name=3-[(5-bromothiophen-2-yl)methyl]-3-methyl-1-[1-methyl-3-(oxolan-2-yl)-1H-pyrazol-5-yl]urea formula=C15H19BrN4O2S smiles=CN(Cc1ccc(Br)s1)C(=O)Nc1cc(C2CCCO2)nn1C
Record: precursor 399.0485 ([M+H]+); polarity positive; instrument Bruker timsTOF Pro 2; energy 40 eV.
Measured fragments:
| m/z | rel. int. | ion |
|---|---|---|
| 133.076 | 7 | C8H9N2+ |
| 135.056 | 9 | C7H7N2O+ |
| 136.051 | 7 | C6H6N3O+ |
| 150.068 | 2 |  |
| 164.083 | 7 | C8H10N3O+ |
| 174.922 | 32 | C5H4BrS+ |
| 176.083 | 100 | C9H10N3O+ |
| 194.093 | 46 | C9H12N3O2+ |
Ion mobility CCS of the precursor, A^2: 187.7
